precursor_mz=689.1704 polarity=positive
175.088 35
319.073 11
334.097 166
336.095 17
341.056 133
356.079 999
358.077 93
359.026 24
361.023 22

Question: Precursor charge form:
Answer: [2M+Na]+
Question: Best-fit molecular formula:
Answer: C14H15N5O3S
Question: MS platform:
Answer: Bruker timsTOF Pro 2
Question: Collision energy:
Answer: stepped 20/40/60 eV
Question: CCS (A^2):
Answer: 244.0
